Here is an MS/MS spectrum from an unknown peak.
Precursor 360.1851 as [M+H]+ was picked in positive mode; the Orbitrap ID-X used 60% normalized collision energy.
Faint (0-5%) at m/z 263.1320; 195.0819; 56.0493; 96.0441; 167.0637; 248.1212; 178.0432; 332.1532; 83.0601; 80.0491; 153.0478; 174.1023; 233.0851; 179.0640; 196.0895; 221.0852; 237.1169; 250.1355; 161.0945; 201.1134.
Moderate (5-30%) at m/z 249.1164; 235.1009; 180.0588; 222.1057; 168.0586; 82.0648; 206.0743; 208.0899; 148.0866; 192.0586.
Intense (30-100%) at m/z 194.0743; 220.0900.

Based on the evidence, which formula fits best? C18H25N5OS
Candidate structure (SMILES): CSc1nc(C2CCC2)cc(N2CCN(Cc3cc(C)on3)CC2)n1
Name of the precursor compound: 4-cyclobutyl-6-{4-[(5-methyl-1,2-oxazol-3-yl)methyl]piperazin-1-yl}-2-(methylsulfanyl)pyrimidine
